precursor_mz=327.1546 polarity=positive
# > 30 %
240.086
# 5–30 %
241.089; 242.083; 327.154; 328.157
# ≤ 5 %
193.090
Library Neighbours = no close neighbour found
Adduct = [M+H]+
Formula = C16H23FN2O2S
Fragments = 240.086 C12H15FNOS+
Smiles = CSCc1cc(C(=O)N(C)CCN2CCOCC2)ccc1F
Instrument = Bruker timsTOF Pro 2
Collision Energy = 20 eV
Ccs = 179.3
